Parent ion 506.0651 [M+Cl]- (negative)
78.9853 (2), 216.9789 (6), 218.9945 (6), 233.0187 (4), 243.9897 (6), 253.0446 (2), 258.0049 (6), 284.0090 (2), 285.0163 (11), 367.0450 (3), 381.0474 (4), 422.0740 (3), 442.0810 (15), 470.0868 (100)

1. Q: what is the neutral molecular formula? C17H19F2N7O3S2
2. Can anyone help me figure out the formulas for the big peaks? 470.0868 C17H18F2N7O3S2-
3. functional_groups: sulfone; urea; benzene ring; thiazole; aryl fluoride
4. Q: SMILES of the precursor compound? Cc1nc(NC(=O)NCCc2nnn(CCF)n2)sc1-c1ccc(S(C)(=O)=O)c(F)c1
5. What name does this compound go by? NVP-QAV-572
6. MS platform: Orbitrap ID-X
7. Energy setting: NCE 15/20/60 merged
